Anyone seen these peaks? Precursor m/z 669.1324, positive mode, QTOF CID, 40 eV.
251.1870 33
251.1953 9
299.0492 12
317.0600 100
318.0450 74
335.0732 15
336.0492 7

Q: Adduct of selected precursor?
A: [2M+H]+
Q: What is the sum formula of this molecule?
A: C15H14N2O5S
